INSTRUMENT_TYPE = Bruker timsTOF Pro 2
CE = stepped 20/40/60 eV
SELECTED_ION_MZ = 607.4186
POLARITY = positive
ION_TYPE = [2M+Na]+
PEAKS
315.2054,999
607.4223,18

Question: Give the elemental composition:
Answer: C17H28N2O2
Question: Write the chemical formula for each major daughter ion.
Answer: 315.2054 C17H28N2NaO2+
